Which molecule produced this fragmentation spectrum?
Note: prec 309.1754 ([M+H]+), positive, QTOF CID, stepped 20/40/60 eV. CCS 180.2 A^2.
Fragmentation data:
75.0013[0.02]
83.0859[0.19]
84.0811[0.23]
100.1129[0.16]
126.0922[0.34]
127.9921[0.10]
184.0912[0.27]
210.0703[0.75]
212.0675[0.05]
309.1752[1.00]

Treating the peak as [M+H]+ leaves a neutral of 309.1754 - 1.0073 = 308.1681 Da.
Elemental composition C15H24N4OS (+3.4 ppm, RDBE 6), picked from 23 formulas within 10 ppm.
Fragment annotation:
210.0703 C9H12N3OS+, loss of C6H13N
184.0912 C8H14N3S+, loss of C7H11NO
127.9921 C3H2N3OS+, loss of C12H23N
126.0922 C7H12NO+, loss of C8H13N3S
100.1129 C6H14N+, loss of C9H11N3OS
84.0811 C5H10N+, loss of C10H15N3OS
83.0859 C6H11+, loss of C9H14N4OS
Fragment-to-structure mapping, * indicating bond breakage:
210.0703 *C(=O)Nc1nnc(C2CCCCC2)s1
184.0912 *Nc1nnc(C2CCCCC2)s1
127.9921 *C(=O)Nc1nnc(*)s1
126.0922 *C(=O)N1CCCC1(C)C
All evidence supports C15H24N4OS with the connectivity CC1(C)CCCN1C(=O)Nc1nnc(C2CCCCC2)s1.
